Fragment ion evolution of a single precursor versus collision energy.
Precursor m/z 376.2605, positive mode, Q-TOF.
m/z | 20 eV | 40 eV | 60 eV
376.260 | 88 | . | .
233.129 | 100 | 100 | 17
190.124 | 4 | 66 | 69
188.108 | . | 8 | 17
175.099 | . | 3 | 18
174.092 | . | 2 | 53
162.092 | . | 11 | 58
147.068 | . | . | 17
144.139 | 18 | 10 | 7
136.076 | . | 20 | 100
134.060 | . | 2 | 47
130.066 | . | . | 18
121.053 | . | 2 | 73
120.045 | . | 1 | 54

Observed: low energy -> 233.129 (C13H17N2O2+) base peak; high energy -> 136.076 (C8H10NO+) base peak.
What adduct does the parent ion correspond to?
[M+H]+
Which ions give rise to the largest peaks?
233.129 C13H17N2O2+, 190.124 C12H16NO+, 188.108 C12H14NO+, 175.099 C11H13NO+, 174.092 C11H12NO+, 162.092 C10H12NO+, 147.068 C9H9NO+, 144.139 C8H18NO+
Neutral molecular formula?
C21H33N3O3
Putative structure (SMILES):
O=C(NC1CCN(c2ccccc2OC)CC1)N1CCC(CO)(CCC)C1
